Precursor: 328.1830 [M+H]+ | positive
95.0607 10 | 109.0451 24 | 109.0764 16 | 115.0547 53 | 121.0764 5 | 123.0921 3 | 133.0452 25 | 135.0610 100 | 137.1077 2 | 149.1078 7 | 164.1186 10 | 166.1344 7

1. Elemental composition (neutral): C19H22FN3O
2. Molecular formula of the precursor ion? C19H23FN3O+
3. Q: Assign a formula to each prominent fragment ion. 135.0610 C9H8F+; 133.0452 C9H6F+; 115.0547 C9H7+; 109.0764 C6H9N2+; 109.0451 C7H6F+
4. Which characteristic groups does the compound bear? amide; benzene ring; piperidine; pyrazole; aryl fluoride
5. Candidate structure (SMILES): Cc1cc(C2CCN(C(=O)C3CCc4cc(F)ccc43)CC2)[nH]n1
6. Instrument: Bruker timsTOF Pro 2
7. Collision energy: 60 eV
8. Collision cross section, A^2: 178.5
